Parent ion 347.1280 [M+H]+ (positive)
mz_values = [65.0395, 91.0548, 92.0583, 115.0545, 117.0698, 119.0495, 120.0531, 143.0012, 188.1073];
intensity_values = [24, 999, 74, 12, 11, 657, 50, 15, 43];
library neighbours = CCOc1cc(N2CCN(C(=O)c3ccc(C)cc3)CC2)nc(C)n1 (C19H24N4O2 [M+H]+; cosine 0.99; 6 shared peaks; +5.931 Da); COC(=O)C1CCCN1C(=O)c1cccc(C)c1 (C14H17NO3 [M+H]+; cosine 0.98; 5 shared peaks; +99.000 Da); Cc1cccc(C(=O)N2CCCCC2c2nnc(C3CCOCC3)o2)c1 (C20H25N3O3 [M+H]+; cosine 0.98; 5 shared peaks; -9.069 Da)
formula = C17H19ClN4O2
smiles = C1CN(c2nc(OC)ncc2Cl)CCN1C(=O)c1ccc(C)cc1
name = 5-chloro-2-methoxy-4-[4-(4-methylbenzoyl)piperazin-1-yl]pyrimidine
instrument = Bruker timsTOF Pro 2
collision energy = 60 eV
ccs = 180.5
